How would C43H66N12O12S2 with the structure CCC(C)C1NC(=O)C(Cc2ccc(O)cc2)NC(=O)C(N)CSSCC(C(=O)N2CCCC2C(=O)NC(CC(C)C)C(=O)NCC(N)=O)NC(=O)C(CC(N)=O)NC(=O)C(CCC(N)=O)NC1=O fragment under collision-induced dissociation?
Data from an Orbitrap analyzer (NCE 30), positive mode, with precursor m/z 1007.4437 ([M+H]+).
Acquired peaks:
285.192	100	C13H25N4O3+
211.144	44
70.065	32	C4H8N+
183.149	30
86.096	29	C5H12N+
243.108	25
323.052	19
260.136	14
136.075	13	C8H10NO+
